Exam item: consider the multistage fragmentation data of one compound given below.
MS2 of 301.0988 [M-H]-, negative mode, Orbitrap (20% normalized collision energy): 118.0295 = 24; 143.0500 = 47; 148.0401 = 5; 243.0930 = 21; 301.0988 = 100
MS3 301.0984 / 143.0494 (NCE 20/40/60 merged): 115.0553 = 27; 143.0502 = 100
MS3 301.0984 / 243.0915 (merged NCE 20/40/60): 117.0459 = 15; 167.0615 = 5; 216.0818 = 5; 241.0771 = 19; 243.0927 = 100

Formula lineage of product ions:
C19H13N2O2-, minus C9H6N2O gives C10H7O-
C19H13N2O2-, minus C2H2O2 gives C17H11N2-
Molecular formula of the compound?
C19H14N2O2
Record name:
N-(2-cyanophenyl)-2-(2-naphthyloxy)acetamide
Putative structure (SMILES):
N#Cc1ccccc1NC(=O)COc1ccc2ccccc2c1
